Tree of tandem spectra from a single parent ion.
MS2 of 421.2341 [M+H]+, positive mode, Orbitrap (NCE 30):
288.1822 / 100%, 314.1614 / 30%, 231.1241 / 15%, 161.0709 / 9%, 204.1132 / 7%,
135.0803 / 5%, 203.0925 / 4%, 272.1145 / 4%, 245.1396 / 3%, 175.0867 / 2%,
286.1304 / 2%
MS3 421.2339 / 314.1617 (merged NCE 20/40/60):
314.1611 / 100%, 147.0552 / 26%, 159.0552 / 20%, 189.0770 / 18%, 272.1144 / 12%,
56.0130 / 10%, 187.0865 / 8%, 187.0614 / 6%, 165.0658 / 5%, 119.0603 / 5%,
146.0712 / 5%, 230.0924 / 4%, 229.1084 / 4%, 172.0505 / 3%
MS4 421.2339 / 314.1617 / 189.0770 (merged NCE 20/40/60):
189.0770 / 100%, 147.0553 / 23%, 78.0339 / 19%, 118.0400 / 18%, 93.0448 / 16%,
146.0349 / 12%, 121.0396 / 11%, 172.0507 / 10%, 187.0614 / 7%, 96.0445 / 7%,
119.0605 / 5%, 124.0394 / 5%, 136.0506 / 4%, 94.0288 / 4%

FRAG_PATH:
C23H29N6O2+, minus C7H9N gives C16H20N5O2+, minus C7H11NO gives C9H9N4O+
{"formula": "C23H28N6O2", "smiles": "c1(CNC(=O)N2CCCN(c3ncccc3-c3nc(C(C)C)no3)CC2)ccccc1", "name": "N-BENZYL-4-{3-[3-(PROPAN-2-YL)-1,2,4-OXADIAZOL-5-YL]PYRIDIN-2-YL}-1,4-DIAZEPANE-1-CARBOXAMIDE"}
